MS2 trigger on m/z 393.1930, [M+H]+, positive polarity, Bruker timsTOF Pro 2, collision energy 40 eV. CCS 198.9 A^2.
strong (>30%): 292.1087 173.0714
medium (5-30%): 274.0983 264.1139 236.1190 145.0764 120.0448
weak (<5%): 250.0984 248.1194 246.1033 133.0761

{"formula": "C22H24N4O3", "groups": "amide; aniline nitrogen; benzene ring; pyridine; pyrimidine", "smiles": "Cc1ccc2nc(CNc3ccccc3C(=O)NCC3CCCO3)cc(=O)n2c1"}
